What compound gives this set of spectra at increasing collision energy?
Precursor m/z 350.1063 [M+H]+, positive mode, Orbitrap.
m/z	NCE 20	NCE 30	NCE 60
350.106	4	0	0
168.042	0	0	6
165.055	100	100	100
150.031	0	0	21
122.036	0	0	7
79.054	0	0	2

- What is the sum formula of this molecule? C17H19NO5S
- Any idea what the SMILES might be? CCOC(=O)c1sc(NC(=O)c2c(OC)cccc2OC)cc1C
